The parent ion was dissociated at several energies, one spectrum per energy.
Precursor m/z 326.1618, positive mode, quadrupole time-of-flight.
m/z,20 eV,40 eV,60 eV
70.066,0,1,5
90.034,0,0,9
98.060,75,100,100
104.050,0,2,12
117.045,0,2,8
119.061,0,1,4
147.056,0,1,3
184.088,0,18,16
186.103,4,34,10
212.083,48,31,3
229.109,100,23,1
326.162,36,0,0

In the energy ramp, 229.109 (C12H13N4O+) starts as the base peak and 98.060 (C5H8NO+) ends as it.
ADDUCT	[M+H]+
FORMULA	C17H19N5O2
SMILES	CN1CC(NC(=O)c2ccc(-c3nc(C4CC4)n[nH]3)cc2)CC1=O
